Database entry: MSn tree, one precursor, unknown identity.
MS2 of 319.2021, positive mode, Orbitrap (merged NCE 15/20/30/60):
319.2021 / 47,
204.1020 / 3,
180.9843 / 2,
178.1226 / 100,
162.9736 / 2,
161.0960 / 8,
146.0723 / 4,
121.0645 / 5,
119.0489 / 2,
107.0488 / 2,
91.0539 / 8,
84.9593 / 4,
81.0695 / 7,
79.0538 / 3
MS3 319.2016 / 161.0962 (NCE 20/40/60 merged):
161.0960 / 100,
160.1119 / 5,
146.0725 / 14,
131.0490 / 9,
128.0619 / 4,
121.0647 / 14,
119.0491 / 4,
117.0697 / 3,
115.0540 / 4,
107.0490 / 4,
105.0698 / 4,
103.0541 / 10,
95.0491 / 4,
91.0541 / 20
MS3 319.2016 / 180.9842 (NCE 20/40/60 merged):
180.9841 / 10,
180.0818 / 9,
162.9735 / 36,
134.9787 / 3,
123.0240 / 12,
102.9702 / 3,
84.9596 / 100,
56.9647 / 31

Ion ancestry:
C18H27N2O3+, minus C7H14N2O2 gives C11H13O+
- What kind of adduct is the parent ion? [M+H]+
- Write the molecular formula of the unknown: C18H26N2O3
- Give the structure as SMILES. C1CC(O)CCC1NC(=O)N1CCC(c2ccccc2OC)C1
